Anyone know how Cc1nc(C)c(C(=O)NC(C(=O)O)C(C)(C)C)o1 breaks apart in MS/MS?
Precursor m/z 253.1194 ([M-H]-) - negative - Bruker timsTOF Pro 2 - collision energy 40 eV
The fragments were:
strong (>30%): 96.046 [C5H6NO-]
medium (5-30%): 82.030 [C4H4NO-]
weak (<5%): 124.040 [C6H6NO2-]
Ion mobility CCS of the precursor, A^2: 165.4
